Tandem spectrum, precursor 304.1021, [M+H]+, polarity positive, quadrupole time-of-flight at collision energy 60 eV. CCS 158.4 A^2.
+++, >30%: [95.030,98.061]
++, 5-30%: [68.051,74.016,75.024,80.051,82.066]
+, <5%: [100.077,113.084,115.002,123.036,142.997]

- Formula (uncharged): C13H18FNO4S
- Proposed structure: C(OC)C1CC(OC)CN1S(=O)(=O)c1ccc(F)cc1
